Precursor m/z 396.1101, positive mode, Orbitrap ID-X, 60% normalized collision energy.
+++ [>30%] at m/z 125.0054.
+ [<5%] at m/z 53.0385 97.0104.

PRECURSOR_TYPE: [M+H]+. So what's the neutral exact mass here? 395.1028. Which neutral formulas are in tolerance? C17H16F3N5OS (+0.1 ppm), C10H16F2N9O4P (-0.7 ppm), C14H17N7O5S (+4.1 ppm); 81 CHNOPSFCl formulas within 5 ppm. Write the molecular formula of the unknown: C17H16F3N5OS. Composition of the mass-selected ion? C17H17F3N5OS+. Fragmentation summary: 125.0054 C6H5OS+. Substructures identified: amide, pyridine, piperazine, thiophene, trifluoromethyl. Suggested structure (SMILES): Cc1ccc(C(=O)N2CCN(c3nnc4ccc(C(F)(F)F)cn34)CC2)s1. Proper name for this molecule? 1-(5-METHYLTHIOPHENE-2-CARBONYL)-4-[6-(TRIFLUOROMETHYL)-[1,2,4]TRIAZOLO[4,3-A]PYRIDIN-3-YL]PIPERAZINE.
